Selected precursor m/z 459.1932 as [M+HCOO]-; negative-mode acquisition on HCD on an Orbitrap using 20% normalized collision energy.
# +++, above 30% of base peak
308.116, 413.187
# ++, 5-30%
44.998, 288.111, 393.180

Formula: C23H27FN2O4
Smiles: CC(=O)Nc1c(F)cc(C(=O)NC2CCC(O)CC2)cc1OC(C)c1ccccc1
